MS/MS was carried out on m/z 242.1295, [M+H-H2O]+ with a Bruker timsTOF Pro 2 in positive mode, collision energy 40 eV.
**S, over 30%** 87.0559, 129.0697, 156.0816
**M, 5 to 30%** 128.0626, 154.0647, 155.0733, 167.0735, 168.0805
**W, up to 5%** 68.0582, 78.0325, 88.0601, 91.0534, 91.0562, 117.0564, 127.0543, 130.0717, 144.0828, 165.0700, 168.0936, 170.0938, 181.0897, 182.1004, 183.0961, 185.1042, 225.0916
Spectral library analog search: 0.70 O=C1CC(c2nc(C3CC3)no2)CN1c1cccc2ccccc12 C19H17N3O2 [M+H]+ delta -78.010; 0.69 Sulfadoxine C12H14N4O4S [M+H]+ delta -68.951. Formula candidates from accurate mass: C9H20F3N3S (-0.8 ppm), C11H18FN3O3 (-1.7 ppm), C14H17N3O2 (+2.7 ppm), C8H19F2N3O4 (-6.1 ppm), C7H14FN9O (+8.7 ppm); 12 CHNOPSFCl formulas within 10 ppm. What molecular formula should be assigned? C14H17N3O2. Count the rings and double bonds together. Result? 8. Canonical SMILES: O=C(NCCNc1ccccc1)NCc1ccco1.
